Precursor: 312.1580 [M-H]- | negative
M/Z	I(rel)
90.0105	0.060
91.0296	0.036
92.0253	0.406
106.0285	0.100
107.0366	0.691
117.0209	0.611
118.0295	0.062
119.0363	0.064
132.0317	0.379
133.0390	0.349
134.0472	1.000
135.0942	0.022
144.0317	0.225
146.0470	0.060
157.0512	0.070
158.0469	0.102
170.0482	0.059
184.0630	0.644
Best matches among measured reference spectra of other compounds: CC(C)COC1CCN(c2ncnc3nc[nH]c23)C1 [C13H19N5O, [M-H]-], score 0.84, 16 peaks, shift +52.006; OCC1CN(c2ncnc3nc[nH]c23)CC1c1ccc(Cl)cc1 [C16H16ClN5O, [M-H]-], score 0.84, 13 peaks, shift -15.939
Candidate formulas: C15H19N7O (+0.5 ppm), C11H24FN3O6 (+1.2 ppm), C10H19F4N7 (+4.7 ppm), C14H23N3O5 (+4.8 ppm), C17H25F2NS (-7.3 ppm); 26 CHNOPSFCl formulas within 10 ppm
Assigned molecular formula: C15H19N7O
Formula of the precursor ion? C15H18N7O-
What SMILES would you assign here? COC1CC(c2nc(C)c(C)[nH]2)N(c2ncnc3nc[nH]c23)C1
MS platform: Bruker timsTOF Pro 2
Energy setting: 60 eV
CCS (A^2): 177.3
